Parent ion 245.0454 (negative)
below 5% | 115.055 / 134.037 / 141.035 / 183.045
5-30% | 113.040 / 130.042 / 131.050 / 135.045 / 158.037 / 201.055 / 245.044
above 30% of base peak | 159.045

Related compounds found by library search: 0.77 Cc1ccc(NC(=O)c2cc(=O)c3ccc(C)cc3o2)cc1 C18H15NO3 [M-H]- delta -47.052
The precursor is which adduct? [M-H]-
What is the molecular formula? C13H10O5
Note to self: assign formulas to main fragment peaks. 201.055 C12H9O3-; 183.045 C12H7O2-; 135.045 C8H7O2-
How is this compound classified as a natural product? Shikimates and Phenylpropanoids / Styrylpyrones / Kavalactones and derivatives
Functional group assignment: phenol; benzene ring
Candidate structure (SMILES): O=c1cc(O)cc(C=Cc2ccc(O)c(O)c2)o1
Name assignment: hispidin
Instrument: Orbitrap ID-X, MSn scans merged into one pseudo-MS2
Which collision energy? NCE 20/30/40/60 merged
